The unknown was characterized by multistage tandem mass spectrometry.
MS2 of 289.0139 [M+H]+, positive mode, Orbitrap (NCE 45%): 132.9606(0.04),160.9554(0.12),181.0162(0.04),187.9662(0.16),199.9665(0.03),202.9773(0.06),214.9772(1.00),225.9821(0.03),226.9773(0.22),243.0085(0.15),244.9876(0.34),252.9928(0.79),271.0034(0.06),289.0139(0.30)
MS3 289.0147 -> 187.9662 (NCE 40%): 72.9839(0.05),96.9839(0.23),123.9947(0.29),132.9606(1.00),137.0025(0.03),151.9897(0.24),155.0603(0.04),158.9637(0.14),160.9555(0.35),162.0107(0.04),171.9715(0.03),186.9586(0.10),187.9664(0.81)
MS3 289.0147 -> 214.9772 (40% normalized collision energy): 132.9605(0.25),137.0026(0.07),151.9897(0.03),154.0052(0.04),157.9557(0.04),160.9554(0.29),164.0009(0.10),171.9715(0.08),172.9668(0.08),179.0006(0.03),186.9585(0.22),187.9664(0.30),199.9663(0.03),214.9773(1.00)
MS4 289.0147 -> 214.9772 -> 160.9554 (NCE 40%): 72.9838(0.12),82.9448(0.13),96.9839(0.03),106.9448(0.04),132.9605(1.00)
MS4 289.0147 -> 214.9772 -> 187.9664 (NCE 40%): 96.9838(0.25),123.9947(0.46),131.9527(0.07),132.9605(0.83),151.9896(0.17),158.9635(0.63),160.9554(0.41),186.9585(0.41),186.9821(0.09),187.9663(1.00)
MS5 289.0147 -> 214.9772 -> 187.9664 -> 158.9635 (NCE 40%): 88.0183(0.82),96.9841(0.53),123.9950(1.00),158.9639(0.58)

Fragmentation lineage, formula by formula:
C11H11Cl2N2O3+ -(C4H7NO2)-> C7H4Cl2NO+
C11H11Cl2N2O3+ -(C3H6O2)-> C8H5Cl2N2O+ -(C2H2N2)-> C6H3Cl2O+
C11H11Cl2N2O3+ -(C3H6O2)-> C8H5Cl2N2O+ -(CHN)-> C7H4Cl2NO+ -(CHO)-> C6H3Cl2N+
Q: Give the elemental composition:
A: C11H10Cl2N2O3
Q: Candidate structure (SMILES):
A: OC1CN(c2nc3cc(Cl)cc(Cl)c3o2)CC1O
